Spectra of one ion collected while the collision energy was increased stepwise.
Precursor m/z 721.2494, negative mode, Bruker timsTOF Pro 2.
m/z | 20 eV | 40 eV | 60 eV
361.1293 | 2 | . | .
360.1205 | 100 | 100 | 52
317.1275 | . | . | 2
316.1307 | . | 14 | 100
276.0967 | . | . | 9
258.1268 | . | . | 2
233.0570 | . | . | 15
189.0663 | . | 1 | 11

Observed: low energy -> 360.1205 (C17H18N3O6-) base peak; high energy -> 316.1307 (C16H18N3O4-) base peak.
What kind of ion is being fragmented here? [2M-H]-. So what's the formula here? C17H19N3O6. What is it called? 2-[4-(3-ethyl-2,4-dioxo-1,2,3,4-tetrahydroquinazoline-7-carbonyl)morpholin-2-yl]acetic acid. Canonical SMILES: CCn1c(=O)[nH]c2cc(C(=O)N3CCOC(CC(=O)O)C3)ccc2c1=O.
